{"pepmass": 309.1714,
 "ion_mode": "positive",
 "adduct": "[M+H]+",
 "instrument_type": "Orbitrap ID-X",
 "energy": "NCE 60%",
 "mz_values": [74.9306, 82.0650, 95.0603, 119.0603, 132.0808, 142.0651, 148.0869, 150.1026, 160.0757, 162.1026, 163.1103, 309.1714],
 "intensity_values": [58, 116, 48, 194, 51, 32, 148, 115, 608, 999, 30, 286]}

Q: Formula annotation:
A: C18H20N4O
Q: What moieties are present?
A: aniline nitrogen; pyridine; piperidine; pyrimidine
Q: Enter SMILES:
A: O=c1cccc2n1CC1CC2CN(c2ccnc(C3CC3)n2)C1
